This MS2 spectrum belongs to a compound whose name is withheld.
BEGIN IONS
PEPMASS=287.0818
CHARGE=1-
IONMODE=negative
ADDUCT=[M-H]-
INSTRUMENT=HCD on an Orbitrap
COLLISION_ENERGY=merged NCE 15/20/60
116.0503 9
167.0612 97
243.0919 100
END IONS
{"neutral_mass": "288.0899", "precursor_ion": "C18H11N2O2-", "fragments": "243.0919 C17H11N2-; 167.0612 C11H7N2-; 116.0503 C8H6N-", "neutral_losses": "CO2 (carbon dioxide) to 243.0919", "formula": "C18H12N2O2", "rdbe": "14", "class": "Pyrroles / Substituted pyrroles", "groups": "carboxylic acid; nitrile; benzene ring; indole", "smiles": "N#CC(=Cc1cn(-c2ccccc2)c2ccccc12)C(=O)O"}
